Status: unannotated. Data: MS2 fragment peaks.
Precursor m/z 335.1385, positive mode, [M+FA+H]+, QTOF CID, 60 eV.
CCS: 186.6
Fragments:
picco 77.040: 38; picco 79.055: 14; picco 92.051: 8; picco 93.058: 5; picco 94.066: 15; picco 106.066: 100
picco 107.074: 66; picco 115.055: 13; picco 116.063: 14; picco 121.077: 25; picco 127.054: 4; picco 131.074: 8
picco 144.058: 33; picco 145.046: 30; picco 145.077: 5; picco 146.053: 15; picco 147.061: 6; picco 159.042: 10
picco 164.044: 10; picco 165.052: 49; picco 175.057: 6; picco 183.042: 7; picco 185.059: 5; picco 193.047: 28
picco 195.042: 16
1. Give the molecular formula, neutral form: C16H17FN2O2
2. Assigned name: 1-{4-[(2S,4S)-4-fluoro-2-(hydroxymethyl)pyrrolidine-1-carbonyl]phenyl}cyclopropane-1-carbonitrile
3. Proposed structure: C1CC1(C#N)c1ccc(C(=O)N2CC(F)CC2CO)cc1
